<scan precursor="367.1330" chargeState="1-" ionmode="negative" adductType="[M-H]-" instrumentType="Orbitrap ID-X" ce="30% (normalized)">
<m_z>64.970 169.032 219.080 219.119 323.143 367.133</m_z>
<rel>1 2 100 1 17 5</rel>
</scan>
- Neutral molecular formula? C17H24N2O5S
- Proposed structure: Cc1cc(S(=O)(=O)N2CCC3OCCN(C)C3C2)cc(C(=O)O)c1C
